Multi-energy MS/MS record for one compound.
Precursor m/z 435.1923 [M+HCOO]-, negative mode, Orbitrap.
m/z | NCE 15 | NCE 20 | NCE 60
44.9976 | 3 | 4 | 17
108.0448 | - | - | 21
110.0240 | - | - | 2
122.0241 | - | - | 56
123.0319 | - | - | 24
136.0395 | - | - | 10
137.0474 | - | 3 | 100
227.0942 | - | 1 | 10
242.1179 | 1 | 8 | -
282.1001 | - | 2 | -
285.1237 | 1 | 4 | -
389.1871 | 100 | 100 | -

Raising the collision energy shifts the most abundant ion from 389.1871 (C24H25N2O3-) to 137.0474 (C7H7NO2-).
Write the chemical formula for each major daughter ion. 389.1871 C24H25N2O3-, 137.0474 C7H7NO2-, 136.0395 C7H6NO2-, 123.0319 C6H5NO2-, 122.0241 C6H4NO2-, 108.0448 C6H6NO-. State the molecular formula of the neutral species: C24H26N2O3. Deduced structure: Cc1ccc(COc2cn(CC(=O)NCCc3ccccc3)c(C)cc2=O)cc1.
